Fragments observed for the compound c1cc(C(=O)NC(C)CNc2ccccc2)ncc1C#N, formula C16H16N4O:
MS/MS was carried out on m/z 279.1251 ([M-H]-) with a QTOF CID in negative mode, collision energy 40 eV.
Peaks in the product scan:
92.050 ... 24%;
103.030 ... 100%;
131.053 ... 5%;
146.073 ... 3%
